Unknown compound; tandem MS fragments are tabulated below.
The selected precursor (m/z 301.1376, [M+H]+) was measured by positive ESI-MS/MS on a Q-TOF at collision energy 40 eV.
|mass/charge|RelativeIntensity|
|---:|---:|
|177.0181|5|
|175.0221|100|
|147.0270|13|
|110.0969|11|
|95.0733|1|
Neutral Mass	300.1296
Precursor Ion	C17H21N2OS+
Fragments	175.0221 C10H7OS+; 147.0270 C9H7S+; 110.0969 C7H12N+
Formula	C17H20N2OS
Rdbe	9
Groups	amide; tertiary amine; benzene ring; pyrrolidine; thiophene
Smiles	Cc1c(C(=O)NC2CCN(C3CC3)C2)sc2ccccc12
Name	N-(1-cyclopropylpyrrolidin-3-yl)-3-methyl-1-benzothiophene-2-carboxamide
